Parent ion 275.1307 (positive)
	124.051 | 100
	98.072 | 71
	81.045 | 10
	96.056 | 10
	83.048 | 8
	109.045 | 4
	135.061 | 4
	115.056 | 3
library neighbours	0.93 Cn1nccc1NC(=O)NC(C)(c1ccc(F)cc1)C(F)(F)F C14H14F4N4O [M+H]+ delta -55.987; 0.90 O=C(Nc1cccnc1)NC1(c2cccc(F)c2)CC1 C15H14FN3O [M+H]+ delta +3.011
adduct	[M+H]+
candidate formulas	C16H19ClN2 (-0.9 ppm), C14H15FN4O (+1.6 ppm), C10H20F2O6 (+2.3 ppm), C13H20ClFN2O (-5.1 ppm), C11H21F3O2S (+7.3 ppm); 21 CHNOPSFCl formulas within 10 ppm
formula	C14H15FN4O
smiles	Cn1nccc1NC(=O)NC1CC1c1ccc(F)cc1
name	3-[(1R,2S)-2-(4-fluorophenyl)cyclopropyl]-1-(1-methyl-1H-pyrazol-5-yl)urea
instrument	Bruker timsTOF Pro 2
collision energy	40 eV
ccs	164.1
